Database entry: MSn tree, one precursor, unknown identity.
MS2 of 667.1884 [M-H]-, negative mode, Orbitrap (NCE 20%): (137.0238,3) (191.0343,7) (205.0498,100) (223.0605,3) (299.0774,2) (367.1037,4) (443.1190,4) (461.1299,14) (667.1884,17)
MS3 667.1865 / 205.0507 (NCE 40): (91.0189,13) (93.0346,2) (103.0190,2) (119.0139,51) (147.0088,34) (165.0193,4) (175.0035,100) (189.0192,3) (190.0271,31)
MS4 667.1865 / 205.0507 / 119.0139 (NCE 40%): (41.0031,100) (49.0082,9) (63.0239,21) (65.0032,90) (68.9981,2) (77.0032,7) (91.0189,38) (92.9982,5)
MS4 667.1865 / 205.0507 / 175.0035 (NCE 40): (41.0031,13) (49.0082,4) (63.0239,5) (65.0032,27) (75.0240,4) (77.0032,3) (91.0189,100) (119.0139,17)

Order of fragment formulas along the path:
C30H35O17-, minus C19H26O13 gives C11H9O4-, minus C4H6O2 gives C7H3O2-
C30H35O17-, minus C19H26O13 gives C11H9O4-, minus C2H6 gives C9H3O4-
Question: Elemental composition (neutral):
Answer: C30H36O17
Question: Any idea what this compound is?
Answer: Tenuifoliside B
Question: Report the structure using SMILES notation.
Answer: COc1cc(C=CC(=O)OC2C(O)C(CO)OC2(CO)OC2OC(COC(=O)c3ccc(O)cc3)C(O)C(O)C2O)cc(OC)c1O
